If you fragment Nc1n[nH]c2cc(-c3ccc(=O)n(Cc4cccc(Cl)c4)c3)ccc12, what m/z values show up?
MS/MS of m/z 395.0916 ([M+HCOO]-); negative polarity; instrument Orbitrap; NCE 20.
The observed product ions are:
- dominant (above 30% of base peak): 349.0841
- intermediate (5-30%): 44.9977	359.0209
